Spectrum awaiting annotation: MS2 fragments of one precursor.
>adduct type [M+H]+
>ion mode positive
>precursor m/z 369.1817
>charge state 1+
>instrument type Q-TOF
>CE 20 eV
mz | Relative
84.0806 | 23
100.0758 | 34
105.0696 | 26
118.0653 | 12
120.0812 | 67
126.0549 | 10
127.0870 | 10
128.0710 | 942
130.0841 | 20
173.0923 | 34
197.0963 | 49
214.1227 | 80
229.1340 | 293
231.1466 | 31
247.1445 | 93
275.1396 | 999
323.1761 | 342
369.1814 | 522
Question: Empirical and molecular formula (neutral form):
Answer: C21H24N2O4
Question: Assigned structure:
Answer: N1(CC(=O)NCc2ccccc2COc2ccccc2)CCCC1C(=O)O
